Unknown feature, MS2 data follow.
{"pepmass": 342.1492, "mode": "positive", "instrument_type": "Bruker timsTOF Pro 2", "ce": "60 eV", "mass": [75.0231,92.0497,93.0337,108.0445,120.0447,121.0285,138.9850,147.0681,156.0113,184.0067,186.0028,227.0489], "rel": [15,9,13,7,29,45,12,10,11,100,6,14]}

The [M+H]+ assignment implies a neutral mass of 342.1492 - 1.0073 = 341.1419 Da.
Within 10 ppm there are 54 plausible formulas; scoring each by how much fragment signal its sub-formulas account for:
C14H21FN5O2P +0.7 ppm, 98%
C13H17F2N7O2 +2.2 ppm, 93%
C15H23N3O4S +2.9 ppm, 98%
C18H20ClN5 +3.5 ppm, 89%
C16H16FN7O +5.5 ppm, 93%
Tie-break: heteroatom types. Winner C15H23N3O4S (+2.9 ppm, RDBE 6); runner-up C14H21FN5O2P needs more element kinds.
The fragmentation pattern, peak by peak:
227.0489 C9H11N2O3S+, loss of C6H13NO
184.0067 C7H6NO3S+, loss of C8H18N2O
156.0113 C6H6NO2S+, loss of C9H18N2O2
147.0681 C9H9NO+, loss of C6H15N2O3S
138.9850 C6H3O2S+, loss of C9H21N3O2
120.0447 C7H6NO+, loss of C8H18N2O3S
93.0337 C6H5O+, loss of C9H19N3O3S
92.0497 C6H6N+, loss of C9H18N2O4S
75.0231 C6H3+, loss of C9H21N3O4S
Verdict: CC1(C)COCCN1CCNC(=O)c1ccc(S(N)(=O)=O)cc1 (formula C15H23N3O4S).
